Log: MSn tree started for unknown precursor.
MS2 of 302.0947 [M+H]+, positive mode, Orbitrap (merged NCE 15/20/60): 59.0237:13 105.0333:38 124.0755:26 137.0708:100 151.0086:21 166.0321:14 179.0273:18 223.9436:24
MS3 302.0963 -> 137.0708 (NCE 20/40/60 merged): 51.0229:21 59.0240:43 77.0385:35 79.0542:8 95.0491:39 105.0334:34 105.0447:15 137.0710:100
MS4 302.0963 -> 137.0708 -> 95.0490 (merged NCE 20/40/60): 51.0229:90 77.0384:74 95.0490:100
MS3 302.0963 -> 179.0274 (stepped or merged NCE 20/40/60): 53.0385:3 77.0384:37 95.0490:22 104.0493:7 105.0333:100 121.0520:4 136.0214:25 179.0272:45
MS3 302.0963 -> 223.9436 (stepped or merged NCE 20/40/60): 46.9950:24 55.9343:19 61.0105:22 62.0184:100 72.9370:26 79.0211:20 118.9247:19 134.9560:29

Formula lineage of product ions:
C15H16N3O2S+ -(C8H7NOS)-> C7H9N2O+ -(CH2N2)-> C6H7O+
C15H16N3O2S+ -(C7H9NO)-> C8H7N2OS+
Question: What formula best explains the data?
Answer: C15H15N3O2S
Question: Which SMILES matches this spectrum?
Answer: COc1ccccc1NC(=S)NNC(=O)c1ccccc1
Question: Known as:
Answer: 2-benzoyl-N-(2-methoxyphenyl)hydrazinecarbothioamide
